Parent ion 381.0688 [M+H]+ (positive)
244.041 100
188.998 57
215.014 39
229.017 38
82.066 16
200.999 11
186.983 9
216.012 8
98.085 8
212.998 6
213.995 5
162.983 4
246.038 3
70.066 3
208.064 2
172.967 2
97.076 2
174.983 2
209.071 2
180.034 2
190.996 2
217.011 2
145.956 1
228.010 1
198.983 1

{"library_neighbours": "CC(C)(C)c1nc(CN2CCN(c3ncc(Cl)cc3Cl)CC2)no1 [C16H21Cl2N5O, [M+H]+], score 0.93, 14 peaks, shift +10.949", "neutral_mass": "380.0607", "formula": "C17H15Cl2FN4O", "name": "2-{[4-(3,5-dichloropyridin-2-yl)piperazin-1-yl]methyl}-5-fluoro-1,3-benzoxazole", "smiles": "c1(N2CCN(Cc3nc4cc(F)ccc4o3)CC2)ncc(Cl)cc1Cl", "instrument": "Bruker timsTOF Pro 2", "collision_energy": "40 eV", "ccs": "189.0"}
